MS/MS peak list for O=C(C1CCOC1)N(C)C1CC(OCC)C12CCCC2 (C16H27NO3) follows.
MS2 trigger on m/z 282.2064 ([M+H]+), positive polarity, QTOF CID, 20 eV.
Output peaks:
79.054 190
107.086 274
138.128 999
142.087 91
153.128 119
184.170 187
236.165 250
282.207 896
